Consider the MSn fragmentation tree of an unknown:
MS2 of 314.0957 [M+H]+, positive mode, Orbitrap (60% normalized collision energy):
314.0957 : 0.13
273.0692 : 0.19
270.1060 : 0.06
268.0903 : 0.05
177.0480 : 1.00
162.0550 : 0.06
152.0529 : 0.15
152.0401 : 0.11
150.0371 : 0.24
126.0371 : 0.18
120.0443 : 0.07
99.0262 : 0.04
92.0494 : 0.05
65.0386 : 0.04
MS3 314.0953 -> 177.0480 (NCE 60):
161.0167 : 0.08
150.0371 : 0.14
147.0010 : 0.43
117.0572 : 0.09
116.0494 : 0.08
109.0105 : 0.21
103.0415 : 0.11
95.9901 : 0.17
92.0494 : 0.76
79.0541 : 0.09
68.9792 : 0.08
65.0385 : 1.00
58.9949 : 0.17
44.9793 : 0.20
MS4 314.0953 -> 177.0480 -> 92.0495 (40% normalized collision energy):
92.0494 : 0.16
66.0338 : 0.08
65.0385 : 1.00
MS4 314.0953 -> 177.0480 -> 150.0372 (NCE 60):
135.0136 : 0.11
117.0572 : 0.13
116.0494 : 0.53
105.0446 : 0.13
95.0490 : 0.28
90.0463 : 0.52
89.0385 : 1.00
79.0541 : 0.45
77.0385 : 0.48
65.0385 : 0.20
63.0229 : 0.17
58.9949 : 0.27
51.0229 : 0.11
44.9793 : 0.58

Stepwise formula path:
C16H16N3O2S+ -(C7H7NO2)-> C9H9N2S+ -(C3H3NS)-> C6H6N+
C16H16N3O2S+ -(C7H7NO2)-> C9H9N2S+ -(CHN)-> C8H8NS+
1. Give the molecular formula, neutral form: C16H15N3O2S
2. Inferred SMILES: c1cc(Nc2nc(C)nc3sc(C)c(C)c23)ccc1C(=O)O
3. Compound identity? 4-[(2,5,6-trimethylthieno[2,3-d]pyrimidin-4-yl)amino]benzoic acid
